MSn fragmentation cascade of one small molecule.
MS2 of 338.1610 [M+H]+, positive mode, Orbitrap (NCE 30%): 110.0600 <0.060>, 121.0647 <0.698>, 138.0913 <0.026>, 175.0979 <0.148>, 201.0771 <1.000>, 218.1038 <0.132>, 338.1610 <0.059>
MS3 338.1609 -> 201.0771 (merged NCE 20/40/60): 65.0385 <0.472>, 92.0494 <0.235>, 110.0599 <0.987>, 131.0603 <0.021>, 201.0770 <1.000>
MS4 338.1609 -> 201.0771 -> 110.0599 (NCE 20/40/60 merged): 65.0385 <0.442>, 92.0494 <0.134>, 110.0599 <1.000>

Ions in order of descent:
C18H20N5O2+ -(C8H11NO)-> C10H9N4O+
- What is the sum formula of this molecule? C18H19N5O2
- Predicted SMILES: O=C(NCCc1ccc(O)cc1)Nc1ccn(Cc2ccccn2)n1
